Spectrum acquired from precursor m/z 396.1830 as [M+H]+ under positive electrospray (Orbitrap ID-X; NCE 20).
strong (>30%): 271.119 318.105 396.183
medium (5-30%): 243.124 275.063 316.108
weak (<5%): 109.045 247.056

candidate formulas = C21H22FN5O2 (-0.1 ppm), C13H24ClF2N9O (-0.8 ppm), C18H31F2NO2S2 (-1.8 ppm), C10H24F3N7O6 (+4.3 ppm); 43 CHNOPSFCl formulas within 5 ppm
formula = C21H22FN5O2
fragments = 271.119 C14H15N4O2+, 243.124 C13H15N4O+, 109.045 C7H6F+
smiles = Cc1noc(-c2ccc(N3CCCC(C(=O)NCc4ccc(F)cc4)C3)nc2)n1
